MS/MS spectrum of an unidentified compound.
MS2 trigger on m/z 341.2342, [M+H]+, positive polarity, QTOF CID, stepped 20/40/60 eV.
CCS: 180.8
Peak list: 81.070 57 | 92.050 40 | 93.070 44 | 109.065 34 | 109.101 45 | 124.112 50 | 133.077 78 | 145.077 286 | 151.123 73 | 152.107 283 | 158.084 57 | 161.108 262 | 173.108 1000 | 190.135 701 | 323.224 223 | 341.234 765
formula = C20H28N4O
smiles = C1C(CC(=O)NCCc2nc3ccccc3n2CC)CC2CCC1N2
